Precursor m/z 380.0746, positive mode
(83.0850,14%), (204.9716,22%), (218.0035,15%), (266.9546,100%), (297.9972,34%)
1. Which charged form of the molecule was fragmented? [M+H]+
2. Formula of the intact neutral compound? C15H22ClNO4S2
3. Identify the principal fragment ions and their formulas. 297.9972 C9H13ClNO4S2+, 266.9546 C8H8ClO4S2+, 218.0035 C8H9ClNO2S+, 83.0850 C6H11+
4. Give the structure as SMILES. CN(CC1CCCC1)S(=O)(=O)c1cc(Cl)ccc1CS(C)(=O)=O
5. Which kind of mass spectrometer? Orbitrap ID-X
6. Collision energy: 20% (normalized)
